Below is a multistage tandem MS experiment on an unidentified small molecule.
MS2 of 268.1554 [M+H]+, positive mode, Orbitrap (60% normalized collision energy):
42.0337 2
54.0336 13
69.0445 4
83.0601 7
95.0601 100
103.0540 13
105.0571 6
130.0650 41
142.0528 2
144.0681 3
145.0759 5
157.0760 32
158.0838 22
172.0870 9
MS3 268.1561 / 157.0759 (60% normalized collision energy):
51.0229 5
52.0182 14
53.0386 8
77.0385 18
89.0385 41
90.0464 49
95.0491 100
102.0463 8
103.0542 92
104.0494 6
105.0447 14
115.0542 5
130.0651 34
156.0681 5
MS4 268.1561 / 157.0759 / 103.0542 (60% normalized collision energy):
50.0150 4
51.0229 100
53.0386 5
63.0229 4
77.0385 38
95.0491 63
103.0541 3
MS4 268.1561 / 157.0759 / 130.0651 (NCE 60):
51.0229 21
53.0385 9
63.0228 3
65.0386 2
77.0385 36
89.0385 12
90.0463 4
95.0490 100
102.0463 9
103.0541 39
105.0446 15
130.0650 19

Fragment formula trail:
C15H18N5+, minus C5H9N3 gives C10H9N2+, minus C2H2N2 gives C8H7+
C15H18N5+, minus C5H9N3 gives C10H9N2+, minus CHN gives C9H8N+
Formula:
C15H17N5
Candidate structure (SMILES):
Cn1ccnc1CNCc1ccc(-n2ccnc2)cc1
